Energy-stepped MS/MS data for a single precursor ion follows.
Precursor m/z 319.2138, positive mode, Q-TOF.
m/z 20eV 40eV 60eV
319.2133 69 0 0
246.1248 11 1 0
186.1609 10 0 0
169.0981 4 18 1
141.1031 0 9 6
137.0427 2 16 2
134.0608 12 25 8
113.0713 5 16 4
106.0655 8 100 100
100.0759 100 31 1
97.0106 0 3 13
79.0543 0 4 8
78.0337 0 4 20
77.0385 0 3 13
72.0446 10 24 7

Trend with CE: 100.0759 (C5H10NO+) dominant early, 106.0655 (C7H8N+) dominant late.
Question: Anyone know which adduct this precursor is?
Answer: [M+H]+
Question: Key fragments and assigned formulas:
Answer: 246.1248 C13H16N3O2+, 169.0981 C8H13N2O2+, 134.0608 C8H8NO+, 113.0713 C5H9N2O+, 106.0655 C7H8N+, 100.0759 C5H10NO+, 78.0337 C5H4N+, 77.0385 C6H5+
Question: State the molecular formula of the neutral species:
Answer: C17H26N4O2
Question: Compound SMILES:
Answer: CCN(CC)C(=O)N1CCN(C(=O)C(C)c2cccnc2)CC1
